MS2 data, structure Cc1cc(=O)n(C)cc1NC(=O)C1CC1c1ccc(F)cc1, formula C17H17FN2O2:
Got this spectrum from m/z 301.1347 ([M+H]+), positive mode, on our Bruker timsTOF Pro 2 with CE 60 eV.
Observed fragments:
{"peakList": [[94.0653, 31, "C6H8N+"], [95.0607, 90, "C5H7N2+"], [96.0682, 44, "C5H8N2+"], [109.0455, 30, "C7H6F+"], [111.0678, 26], [115.0550, 35], [123.0559, 42], [124.0635, 100, "C6H8N2O+"], [138.0790, 47, "C7H10N2O+"], [139.0874, 80], [145.0454, 35, "C10H6F+"], [165.0663, 28, "C8H9N2O2+"]]}
